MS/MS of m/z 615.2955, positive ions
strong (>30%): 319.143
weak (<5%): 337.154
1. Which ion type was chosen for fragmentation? [2M+Na]+
2. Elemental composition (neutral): C18H20N2O2
3. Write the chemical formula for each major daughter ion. 319.143 C18H20N2NaO2+
4. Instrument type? Bruker timsTOF Pro 2
5. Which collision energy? 20 eV
6. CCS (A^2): 261.5
